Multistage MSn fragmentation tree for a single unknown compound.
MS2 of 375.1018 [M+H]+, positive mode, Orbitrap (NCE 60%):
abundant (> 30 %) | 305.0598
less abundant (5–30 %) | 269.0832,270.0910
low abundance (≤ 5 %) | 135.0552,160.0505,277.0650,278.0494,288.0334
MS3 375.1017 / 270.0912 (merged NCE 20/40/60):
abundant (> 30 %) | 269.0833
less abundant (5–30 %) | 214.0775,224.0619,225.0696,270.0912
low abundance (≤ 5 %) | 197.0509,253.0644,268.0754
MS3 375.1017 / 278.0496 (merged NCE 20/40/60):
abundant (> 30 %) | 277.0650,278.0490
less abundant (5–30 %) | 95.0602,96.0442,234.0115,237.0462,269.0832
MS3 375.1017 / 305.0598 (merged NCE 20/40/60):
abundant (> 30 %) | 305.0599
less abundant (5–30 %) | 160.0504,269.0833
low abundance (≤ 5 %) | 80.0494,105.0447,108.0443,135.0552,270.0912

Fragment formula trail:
C18H17ClFN4O2+, minus C4H6O gives C14H11ClFN4O+
formula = C18H16ClFN4O2
smiles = Nc1cc2c(Nc3ccc(F)c(Cl)c3)ncnc2cc1OC1CCOC1
